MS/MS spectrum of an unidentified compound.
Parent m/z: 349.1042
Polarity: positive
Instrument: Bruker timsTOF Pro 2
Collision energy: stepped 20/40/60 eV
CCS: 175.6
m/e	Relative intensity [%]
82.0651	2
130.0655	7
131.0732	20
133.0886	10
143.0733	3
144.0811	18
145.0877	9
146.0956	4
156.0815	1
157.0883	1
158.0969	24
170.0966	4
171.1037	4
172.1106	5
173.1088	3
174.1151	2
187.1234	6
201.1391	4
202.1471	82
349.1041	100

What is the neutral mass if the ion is [M+H]+? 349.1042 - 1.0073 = 348.0969 Da.
The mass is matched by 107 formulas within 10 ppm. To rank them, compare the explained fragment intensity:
C8H22FN6O2PS2 +0.6 ppm, 100%
C17H20N2O2S2 +0.9 ppm, 100%
C13H17FN2O8 +0.1 ppm, 98%
C16H20Cl2F2N2 -0.7 ppm, 98%
Result: C17H20N2O2S2 (+0.9 ppm, RDBE 9). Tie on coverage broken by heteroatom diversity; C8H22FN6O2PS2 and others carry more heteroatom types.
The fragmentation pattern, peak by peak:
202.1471 C13H18N2+, loss of C4H3O2S2
158.0969 C11H12N+, loss of C6H9NO2S2
144.0811 C10H10N+, loss of C7H11NO2S2
133.0886 C9H11N+, loss of C8H10NO2S2
131.0732 C9H9N+, loss of C8H12NO2S2
Which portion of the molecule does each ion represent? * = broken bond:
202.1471 *N1c2ccc(C)cc2C2CN(C)CCC21
Confirmed: Cc1ccc2c(c1)C1CN(C)CCC1N2S(=O)(=O)c1cccs1 (C17H20N2O2S2).
